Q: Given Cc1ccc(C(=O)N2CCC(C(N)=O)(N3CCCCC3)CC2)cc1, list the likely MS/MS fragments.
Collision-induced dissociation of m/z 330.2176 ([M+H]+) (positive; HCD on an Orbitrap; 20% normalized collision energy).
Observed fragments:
strong (>30%): 109.076 285.197 330.218
medium (5-30%): 98.096 119.049 200.108
weak (<5%): 167.154
